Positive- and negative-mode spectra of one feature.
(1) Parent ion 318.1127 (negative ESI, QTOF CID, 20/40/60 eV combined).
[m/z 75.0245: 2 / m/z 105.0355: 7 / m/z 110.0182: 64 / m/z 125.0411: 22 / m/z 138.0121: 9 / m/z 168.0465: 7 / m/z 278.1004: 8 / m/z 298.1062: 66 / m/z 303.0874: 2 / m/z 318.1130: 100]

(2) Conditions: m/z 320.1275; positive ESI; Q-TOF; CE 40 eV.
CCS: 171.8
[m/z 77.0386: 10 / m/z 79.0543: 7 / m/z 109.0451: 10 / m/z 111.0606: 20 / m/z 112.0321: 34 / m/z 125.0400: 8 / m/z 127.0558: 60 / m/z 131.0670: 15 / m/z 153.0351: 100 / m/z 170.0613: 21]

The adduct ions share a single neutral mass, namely 319.1200 from 318.1127 as [M-H]-; 319.1202 from 320.1275 as [M+H]+.
Question: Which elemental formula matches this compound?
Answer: C15H17F4NO2
Question: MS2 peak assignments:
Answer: from the [M-H]- precursor, 298.1062 C15H15F3NO2-; 278.1004 C15H14F2NO2-; 168.0465 C8H7FNO2-; 138.0121 C7H3FO2-; 125.0411 C7H6FO-
Question: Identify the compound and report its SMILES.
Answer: COc1ccc(C(=O)NC2CCCC(C(F)(F)F)C2)cc1F
Question: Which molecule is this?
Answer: 3-fluoro-4-methoxy-N-[3-(trifluoromethyl)cyclohexyl]benzamide
